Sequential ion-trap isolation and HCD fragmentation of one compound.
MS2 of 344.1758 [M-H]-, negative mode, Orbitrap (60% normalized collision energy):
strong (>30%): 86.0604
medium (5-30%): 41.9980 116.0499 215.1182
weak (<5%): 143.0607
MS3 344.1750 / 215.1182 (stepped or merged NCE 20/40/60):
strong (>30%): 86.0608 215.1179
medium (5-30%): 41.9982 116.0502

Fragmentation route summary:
C22H22N3O-, minus C9H7N gives C13H15N2O-
Molecular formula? C22H23N3O
Translate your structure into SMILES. CCCC(=O)N(Cc1cccc2[nH]ccc12)Cc1cccc2[nH]ccc12
What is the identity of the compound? N,N-bis(1H-indol-4-ylmethyl)butanamide
